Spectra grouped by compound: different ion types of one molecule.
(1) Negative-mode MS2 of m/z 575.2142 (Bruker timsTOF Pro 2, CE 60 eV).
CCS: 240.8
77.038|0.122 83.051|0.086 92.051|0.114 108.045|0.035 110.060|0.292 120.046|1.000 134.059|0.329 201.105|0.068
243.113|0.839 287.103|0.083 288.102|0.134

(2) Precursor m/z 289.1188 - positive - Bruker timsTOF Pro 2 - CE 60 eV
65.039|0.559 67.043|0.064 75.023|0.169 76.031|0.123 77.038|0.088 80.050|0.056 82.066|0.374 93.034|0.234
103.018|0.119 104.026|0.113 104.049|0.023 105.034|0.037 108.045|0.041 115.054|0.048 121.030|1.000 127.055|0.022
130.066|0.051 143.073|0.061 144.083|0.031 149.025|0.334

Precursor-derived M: 288.1107 from 575.2142 as [2M-H]-, 288.1115 from 289.1188 as [M+H]+.
What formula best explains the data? C15H16N2O4
Which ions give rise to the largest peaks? from the [M+H]+ precursor, 149.025 C8H5O3+, 121.030 C7H5O2+, 93.034 C6H5O+, 82.066 C5H8N+, 75.023 C6H3+
Resolved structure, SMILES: c1(C)onc(C)c1CCNC(=O)c1cccc(C(=O)O)c1
